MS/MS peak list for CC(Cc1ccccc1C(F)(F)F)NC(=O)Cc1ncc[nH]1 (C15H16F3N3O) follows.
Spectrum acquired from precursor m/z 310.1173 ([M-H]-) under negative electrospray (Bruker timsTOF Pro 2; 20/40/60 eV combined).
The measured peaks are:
81.0460,"2" = C4H5N2-
124.0522,"100" = C5H6N3O-
150.0677,"7" = C7H8N3O-
159.0432,"27" = C8H6F3-
310.1173,"14" = C15H15F3N3O-
Collision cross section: 164.1
